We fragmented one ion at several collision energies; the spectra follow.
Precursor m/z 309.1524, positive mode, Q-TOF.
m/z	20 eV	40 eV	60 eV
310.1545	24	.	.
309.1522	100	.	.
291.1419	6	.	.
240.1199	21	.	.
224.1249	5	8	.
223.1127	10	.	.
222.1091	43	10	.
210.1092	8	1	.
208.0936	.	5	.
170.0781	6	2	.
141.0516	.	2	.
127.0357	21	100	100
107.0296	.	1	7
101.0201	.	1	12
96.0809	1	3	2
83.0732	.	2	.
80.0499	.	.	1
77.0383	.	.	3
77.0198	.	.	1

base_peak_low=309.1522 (C15H19F2N4O+); base_peak_high=127.0357 (C7H5F2+)
adduct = [M+H]+
formula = C15H18F2N4O
smiles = OC1(Cn2ccnn2)CCCN(Cc2cccc(F)c2F)C1
